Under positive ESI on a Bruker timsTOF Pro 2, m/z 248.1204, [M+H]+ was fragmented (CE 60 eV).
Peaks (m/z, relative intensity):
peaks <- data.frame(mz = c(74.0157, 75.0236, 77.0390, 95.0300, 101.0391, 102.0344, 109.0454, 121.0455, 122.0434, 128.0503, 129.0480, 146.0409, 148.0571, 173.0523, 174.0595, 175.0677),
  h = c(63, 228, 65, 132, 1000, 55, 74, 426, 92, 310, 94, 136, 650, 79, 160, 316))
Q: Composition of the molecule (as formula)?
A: C13H14FN3O
Q: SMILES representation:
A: CC(=O)NCc1cc(F)ccc1-n1ccnc1C
